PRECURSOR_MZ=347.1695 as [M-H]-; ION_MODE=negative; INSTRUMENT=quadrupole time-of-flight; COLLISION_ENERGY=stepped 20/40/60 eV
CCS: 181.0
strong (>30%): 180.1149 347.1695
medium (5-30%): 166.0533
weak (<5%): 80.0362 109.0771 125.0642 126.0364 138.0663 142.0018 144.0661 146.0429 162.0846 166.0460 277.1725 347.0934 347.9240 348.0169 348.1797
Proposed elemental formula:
C15H23F3N4O2
Compound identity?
3-[(3-methyl-1,2,4-oxadiazol-5-yl)methyl]-N-[(2S)-1,1,1-trifluoro-3-methylbutan-2-yl]piperidine-1-carboxamide
Putative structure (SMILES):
c1(CC2CCCN(C(=O)NC(C(C)C)C(F)(F)F)C2)nc(C)no1
